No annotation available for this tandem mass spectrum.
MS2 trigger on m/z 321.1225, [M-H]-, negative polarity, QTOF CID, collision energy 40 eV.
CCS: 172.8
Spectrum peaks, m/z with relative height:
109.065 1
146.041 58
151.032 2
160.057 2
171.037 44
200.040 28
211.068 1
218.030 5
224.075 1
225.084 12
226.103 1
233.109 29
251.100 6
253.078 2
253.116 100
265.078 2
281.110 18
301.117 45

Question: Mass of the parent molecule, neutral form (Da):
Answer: 322.1293
Question: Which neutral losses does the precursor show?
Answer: FH (hydrogen fluoride) to 301.117
Question: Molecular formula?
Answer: C17H17F3N2O
Question: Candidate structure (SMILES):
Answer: O=C(NC1(C(F)F)CCCCC1)c1cnc2c(F)cccc2c1
Question: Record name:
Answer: N-[1-(difluoromethyl)cyclohexyl]-8-fluoroquinoline-3-carboxamide
